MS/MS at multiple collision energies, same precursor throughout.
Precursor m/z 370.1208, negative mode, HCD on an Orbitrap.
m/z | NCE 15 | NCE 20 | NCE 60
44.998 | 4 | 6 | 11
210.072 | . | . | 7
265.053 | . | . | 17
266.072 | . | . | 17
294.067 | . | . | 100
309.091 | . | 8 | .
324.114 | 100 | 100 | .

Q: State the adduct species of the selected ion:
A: [M+HCOO]-
Q: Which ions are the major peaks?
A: 324.114 C18H15FN3O2-
Q: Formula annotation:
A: C18H16FN3O2
Q: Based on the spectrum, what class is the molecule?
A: Phenol ethers / Anisoles
Q: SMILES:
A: COc1cc2c(cc1OC)-c1[nH]nc(Nc3cccc(F)c3)c1C2
